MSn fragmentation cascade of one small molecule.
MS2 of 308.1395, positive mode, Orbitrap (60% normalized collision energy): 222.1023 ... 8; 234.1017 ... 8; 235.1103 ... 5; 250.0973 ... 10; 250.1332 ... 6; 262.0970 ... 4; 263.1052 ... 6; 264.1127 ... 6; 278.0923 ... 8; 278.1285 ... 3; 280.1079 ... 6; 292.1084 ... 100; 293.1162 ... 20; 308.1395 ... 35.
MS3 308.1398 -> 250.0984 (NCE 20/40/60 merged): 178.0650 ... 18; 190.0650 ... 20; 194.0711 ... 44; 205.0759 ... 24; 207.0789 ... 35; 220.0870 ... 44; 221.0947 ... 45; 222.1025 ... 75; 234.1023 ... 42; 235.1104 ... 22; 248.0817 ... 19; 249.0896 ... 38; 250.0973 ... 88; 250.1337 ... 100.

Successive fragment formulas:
C18H18N3O2+ -(C3H6O)-> C15H12N3O+
Question: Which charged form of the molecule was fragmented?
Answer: [M+H]+
Question: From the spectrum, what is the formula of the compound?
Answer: C18H17N3O2
Question: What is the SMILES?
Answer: CC1CCCc2c1nc(N)c(C#N)c2-c1ccc2c(c1)OCO2
